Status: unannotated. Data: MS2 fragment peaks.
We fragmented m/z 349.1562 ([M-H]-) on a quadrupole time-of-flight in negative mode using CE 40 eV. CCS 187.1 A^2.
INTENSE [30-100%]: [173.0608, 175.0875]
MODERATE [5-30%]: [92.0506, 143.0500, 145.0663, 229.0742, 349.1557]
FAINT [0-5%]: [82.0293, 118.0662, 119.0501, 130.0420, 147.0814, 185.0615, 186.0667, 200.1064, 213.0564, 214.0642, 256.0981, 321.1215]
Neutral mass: 350.1630. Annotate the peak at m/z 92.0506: C6H6N-. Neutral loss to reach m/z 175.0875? C11H10O2. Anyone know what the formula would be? C21H22N2O3. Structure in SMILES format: O=C(C1CCCc2c(O)cccc21)N1CCN(c2ccccc2)C(=O)C1.
